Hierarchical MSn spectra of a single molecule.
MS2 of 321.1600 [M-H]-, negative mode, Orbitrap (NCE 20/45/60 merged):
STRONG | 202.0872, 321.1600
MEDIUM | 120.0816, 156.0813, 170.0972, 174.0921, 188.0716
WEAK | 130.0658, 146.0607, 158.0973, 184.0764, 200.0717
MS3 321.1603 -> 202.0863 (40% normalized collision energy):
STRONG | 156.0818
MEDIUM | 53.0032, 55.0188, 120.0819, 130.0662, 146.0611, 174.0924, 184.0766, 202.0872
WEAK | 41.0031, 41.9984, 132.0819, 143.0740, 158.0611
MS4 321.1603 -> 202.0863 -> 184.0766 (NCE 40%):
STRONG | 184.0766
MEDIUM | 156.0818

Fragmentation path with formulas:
C20H21N2O2- -(C8H9N)-> C12H12NO2- -(H2O)-> C12H10NO-
Formula	C20H22N2O2
Smiles	Cc1cccc(C)c1NC(=O)C1CC(=O)N(Cc2ccccc2)C1
